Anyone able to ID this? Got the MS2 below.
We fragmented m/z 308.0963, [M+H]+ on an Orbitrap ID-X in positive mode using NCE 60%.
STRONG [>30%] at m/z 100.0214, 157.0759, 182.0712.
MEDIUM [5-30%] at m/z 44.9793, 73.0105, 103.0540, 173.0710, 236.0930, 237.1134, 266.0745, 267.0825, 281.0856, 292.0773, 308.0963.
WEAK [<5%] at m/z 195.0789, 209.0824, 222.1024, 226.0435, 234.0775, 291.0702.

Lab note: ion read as [M+H]+, so M = 308.0963 - 1.0073 = 307.0890 Da.
Got 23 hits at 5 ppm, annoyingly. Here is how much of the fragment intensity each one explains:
C8H14F5N5S +0.1 ppm, 95%
C16H13N5S -0.5 ppm, 97%
C14H15FN3O2P +1.4 ppm, 59%
C8H17N7O2S2 +1.7 ppm, 96%
C13H14FN5OS -4.2 ppm, 82%
Parsimony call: C16H13N5S (-0.5 ppm, RDBE 13) beats C8H17N7O2S2, which covers the fragments equally but needs more heteroatom kinds.
Major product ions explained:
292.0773 C16H12N4S+, loss of H2N
195.0789 C12H9N3+, loss of C4H5N2S
100.0214 C4H6NS+, loss of C12H8N4
Substructures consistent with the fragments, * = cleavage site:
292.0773 *c1nn2c(-c3ccccc3)ccnc2c1-c1nc(C)cs1
195.0789 *c1nn2c(-c3ccccc3)ccnc2c1*
100.0214 *c1nc(C)cs1
The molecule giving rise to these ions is Cc1csc(-c2c(N)nn3c(-c4ccccc4)ccnc23)n1 (C16H13N5S).
